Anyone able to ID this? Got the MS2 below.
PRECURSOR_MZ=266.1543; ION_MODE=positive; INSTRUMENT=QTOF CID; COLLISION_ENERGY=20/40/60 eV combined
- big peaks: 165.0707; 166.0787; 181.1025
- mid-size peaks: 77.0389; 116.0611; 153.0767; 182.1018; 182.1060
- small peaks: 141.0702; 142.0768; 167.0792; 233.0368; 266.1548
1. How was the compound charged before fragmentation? [M+H-NH3]+
2. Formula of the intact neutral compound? C18H22N2O
3. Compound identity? 2-amino-2-methyl-N-({3'-methyl-[1,1'-biphenyl]-3-yl}methyl)propanamide
4. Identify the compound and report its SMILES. c1(C)cccc(-c2cccc(CNC(=O)C(C)(C)N)c2)c1
